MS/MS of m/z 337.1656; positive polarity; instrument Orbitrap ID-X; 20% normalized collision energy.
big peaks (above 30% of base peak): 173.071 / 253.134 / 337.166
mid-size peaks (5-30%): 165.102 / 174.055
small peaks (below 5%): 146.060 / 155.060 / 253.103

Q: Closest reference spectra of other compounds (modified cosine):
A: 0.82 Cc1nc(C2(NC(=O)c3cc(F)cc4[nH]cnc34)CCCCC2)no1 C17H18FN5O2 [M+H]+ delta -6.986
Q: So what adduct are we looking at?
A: [M+H]+
Q: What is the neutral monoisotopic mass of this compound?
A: 336.1586
Q: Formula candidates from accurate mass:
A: C9H18F2N10O2 (+0.3 ppm), C19H20N4O2 (-0.9 ppm), C16H26F2O3S (+3.7 ppm); 21 CHNOPSFCl formulas within 5 ppm
Q: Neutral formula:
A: C19H20N4O2
Q: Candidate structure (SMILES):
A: Cc1noc(C2(NC(=O)c3ccc4ccccc4n3)CCCCC2)n1
